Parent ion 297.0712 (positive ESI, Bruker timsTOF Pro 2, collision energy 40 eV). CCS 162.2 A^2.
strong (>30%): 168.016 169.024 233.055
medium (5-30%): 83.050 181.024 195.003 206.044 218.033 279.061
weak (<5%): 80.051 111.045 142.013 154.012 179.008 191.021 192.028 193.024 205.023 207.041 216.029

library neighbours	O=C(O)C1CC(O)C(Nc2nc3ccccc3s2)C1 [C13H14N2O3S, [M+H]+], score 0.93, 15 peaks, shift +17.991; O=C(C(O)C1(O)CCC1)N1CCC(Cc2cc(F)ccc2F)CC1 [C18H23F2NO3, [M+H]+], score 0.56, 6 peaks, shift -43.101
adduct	[M+H]+
candidate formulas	C9H16ClF3O5 (+0.3 ppm), C11H7F3N6O (+2.0 ppm), C13H13FN2O3S (+2.8 ppm); 60 CHNOPSFCl formulas within 10 ppm
formula	C13H13FN2O3S
fragments	279.061 C13H12FN2O2S+; 233.055 C12H10FN2S+; 206.044 C11H9FNS+; 169.024 C7H6FN2S+; 168.016 C7H5FN2S+
rdbe	8
smiles	C1(O)CC(C(=O)O)CC1Nc1nc2cccc(F)c2s1
name	3-[(7-fluoro-1,3-benzothiazol-2-yl)amino]-4-hydroxycyclopentane-1-carboxylic acid
